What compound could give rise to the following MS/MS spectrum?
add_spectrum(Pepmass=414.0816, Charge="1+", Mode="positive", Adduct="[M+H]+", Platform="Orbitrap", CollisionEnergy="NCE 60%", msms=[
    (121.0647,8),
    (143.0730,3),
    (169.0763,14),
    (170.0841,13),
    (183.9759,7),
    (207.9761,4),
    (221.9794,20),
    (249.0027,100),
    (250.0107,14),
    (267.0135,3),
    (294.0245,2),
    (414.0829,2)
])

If [M+H]+ is correct, the neutral compound is 414.0816 - 1.0073 = 413.0743 Da.
Elemental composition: C20H20BrN3O2, +1.1 ppm, RDBE 12.
Main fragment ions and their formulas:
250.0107 C11H11BrN2+, loss of C9H10NO2
249.0027 C11H10BrN2+, loss of C9H11NO2
221.9794 C9H7BrN2+, loss of C11H14NO2
207.9761 C9H7BrN+, loss of C11H14N2O2
183.9759 C7H7BrN+, loss of C13H14N2O2
170.0841 C11H10N2+, loss of C9H11BrNO2
169.0763 C11H9N2+, loss of C9H12BrNO2
143.0730 C10H9N+, loss of C10H12BrN2O2
121.0647 C8H9O+, loss of C12H12BrN3O
We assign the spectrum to (Rac)-NMDAR antagonist 1, formula C20H20BrN3O2, SMILES O=C(NCCc1ccc(O)cc1)C1CCC2=Nc3ccc(Br)cc3CN21.
WARNING: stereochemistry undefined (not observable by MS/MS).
